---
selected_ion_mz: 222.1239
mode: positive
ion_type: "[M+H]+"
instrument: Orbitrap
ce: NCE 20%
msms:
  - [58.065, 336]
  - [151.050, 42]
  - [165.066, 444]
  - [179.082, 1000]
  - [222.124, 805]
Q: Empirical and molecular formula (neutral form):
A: C11H15N3O2
Q: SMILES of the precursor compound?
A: O=C(O)c1ccc(N2CCCNCC2)nc1
